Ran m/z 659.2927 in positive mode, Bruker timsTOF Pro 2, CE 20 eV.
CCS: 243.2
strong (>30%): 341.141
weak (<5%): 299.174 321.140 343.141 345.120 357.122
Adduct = [2M+Na]+
Neutral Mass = 318.1514
Formula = C16H22N4OS
